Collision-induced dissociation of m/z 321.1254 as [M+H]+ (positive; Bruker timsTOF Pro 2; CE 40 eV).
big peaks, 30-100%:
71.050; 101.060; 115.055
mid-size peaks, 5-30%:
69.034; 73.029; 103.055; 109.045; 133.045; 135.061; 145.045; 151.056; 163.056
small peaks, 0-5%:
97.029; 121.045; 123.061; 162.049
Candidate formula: C16H17FN2O4
Connectivity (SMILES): COC1(c2nnc(C3(Oc4ccccc4F)CC3)o2)CCOC1
